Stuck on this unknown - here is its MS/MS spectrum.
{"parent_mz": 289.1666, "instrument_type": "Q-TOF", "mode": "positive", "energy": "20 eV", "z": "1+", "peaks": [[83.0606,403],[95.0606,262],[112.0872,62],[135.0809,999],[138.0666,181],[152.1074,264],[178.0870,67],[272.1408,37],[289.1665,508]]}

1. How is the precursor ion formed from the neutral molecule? [M+H]+
2. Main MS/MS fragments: 272.1408 C15H18N3O2+; 178.0870 C10H12NO2+; 152.1074 C9H14NO+; 138.0666 C6H8N3O+; 135.0809 C9H11O+; 112.0872 C5H10N3+; 95.0606 C5H7N2+; 83.0606 C4H7N2+
3. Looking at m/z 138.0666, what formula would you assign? C6H8N3O+
4. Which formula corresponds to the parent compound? C15H20N4O2
5. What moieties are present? methoxy; urea; benzene ring; pyrazole
6. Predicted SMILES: COc1ccccc1CCNC(=O)NCc1ccnn1C
